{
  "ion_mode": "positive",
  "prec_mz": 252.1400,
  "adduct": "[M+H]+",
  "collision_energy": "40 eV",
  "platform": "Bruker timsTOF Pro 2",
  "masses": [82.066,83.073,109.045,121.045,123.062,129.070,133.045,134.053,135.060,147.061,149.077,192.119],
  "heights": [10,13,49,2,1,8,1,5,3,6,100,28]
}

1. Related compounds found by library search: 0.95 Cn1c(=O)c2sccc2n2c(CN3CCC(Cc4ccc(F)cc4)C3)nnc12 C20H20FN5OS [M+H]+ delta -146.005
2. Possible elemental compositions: C7H18FN7S (-0.5 ppm), C14H18FNO2 (+2.3 ppm), C11H19F2NO3 (-2.3 ppm), C9H19ClFN5 (+5.7 ppm); 8 CHNOPSFCl formulas within 10 ppm
3. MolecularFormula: C14H18FNO2
4. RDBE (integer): 6
5. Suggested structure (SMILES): c1(CC2CCN(CCC(=O)O)C2)ccc(F)cc1
